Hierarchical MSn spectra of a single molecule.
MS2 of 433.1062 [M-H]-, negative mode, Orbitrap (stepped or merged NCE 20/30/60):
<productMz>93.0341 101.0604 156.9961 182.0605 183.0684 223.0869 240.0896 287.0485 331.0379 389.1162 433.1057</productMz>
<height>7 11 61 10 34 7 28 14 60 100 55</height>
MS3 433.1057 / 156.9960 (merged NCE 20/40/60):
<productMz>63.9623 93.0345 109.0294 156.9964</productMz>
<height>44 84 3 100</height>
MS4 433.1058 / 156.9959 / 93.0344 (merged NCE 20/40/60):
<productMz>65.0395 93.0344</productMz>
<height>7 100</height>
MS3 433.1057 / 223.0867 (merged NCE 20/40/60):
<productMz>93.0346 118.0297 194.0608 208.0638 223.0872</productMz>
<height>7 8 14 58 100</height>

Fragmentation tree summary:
C20H21N2O7S-, minus C14H16N2O4 gives C6H5O3S-, minus O2S gives C6H5O-
1. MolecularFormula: C20H22N2O7S
2. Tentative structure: CC(C)(C)C(=O)Oc1ccc(S(=O)(=O)Nc2ccccc2C(=O)NCC(=O)O)cc1
3. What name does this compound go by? Sivelestat
